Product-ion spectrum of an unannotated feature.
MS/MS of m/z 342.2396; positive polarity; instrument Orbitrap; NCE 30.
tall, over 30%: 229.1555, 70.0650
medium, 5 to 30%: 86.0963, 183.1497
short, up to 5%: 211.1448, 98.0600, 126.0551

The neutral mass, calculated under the [M+H]+ assumption, is 342.2396 - 1.0073 = 341.2323 Da.
Entry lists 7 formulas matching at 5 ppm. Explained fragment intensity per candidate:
C10H31N9O2S +0.5 ppm, 92%
C17H31N3O4 +2.5 ppm, 100%
C15H33F2N3OS +3.2 ppm, 91%
C15H28FN7O -4.7 ppm, 53%
Highest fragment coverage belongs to C17H31N3O4, which deviates by +2.5 ppm and has RDBE 4.
How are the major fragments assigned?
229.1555 C11H21N2O3+, loss of C6H11NO
211.1448 C11H19N2O2+, loss of C6H13NO2
183.1497 C10H19N2O+, loss of C7H13NO3
86.0963 C5H12N+, loss of C12H20N2O4; leucine/isoleucine immonium
70.0650 C4H8N+, loss of C13H24N2O4; pyrrolinium (proline/pyrrolidine immonium)
Proposed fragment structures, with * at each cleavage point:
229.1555 *N1CCCC1C(=O)NC(C(=O)O)C(C)CC
211.1448 *C(=O)C1CCCN1C(=O)C(N)C(C)CC
183.1497 *C1CCCN1C(=O)C(N)C(C)CC
86.0963 *C(N)C(C)CC
Here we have diprotin A, C17H31N3O4, whose SMILES is CCC(C)C(N)C(=O)N1CCCC1C(=O)NC(C(=O)O)C(C)CC.
Ontology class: Amino acids, peptides, and analogues
Biological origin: Bacillus cereus
